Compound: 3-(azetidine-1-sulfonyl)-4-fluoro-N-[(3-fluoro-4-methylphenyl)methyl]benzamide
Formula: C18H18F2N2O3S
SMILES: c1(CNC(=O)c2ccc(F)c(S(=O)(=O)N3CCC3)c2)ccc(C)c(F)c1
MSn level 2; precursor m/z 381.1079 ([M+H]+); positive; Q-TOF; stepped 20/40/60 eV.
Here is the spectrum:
# INTENSE (above 30% of base peak)
123.061
# MODERATE (5-30%)
381.109 [C18H19F2N2O3S+],103.055,242.028 [C10H9FNO3S+],77.039 [C6H5+]
Collision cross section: 194.2
